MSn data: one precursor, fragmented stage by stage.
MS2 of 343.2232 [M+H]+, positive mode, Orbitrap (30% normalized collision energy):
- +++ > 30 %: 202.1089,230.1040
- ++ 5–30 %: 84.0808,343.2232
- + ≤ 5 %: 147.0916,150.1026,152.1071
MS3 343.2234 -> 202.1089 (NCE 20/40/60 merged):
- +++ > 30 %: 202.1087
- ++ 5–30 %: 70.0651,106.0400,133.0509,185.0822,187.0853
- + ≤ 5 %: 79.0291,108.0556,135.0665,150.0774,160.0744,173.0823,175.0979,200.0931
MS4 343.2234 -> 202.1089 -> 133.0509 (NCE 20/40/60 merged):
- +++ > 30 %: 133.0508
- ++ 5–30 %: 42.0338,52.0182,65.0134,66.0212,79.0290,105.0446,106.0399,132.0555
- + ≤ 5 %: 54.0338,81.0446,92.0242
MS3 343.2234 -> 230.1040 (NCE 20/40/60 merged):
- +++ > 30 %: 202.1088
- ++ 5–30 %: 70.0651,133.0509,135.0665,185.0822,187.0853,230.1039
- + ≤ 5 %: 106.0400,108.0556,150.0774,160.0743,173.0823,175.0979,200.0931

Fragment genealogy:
C18H27N6O+ -(C8H15NO)-> C10H12N5+ -(C4H7N)-> C6H5N4+
C18H27N6O+ -(C7H15N)-> C11H12N5O+
What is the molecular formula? C18H26N6O. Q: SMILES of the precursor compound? Cn1cnc2c(N3CCCC3C(=O)NCC3CCCCC3)ncnc21.
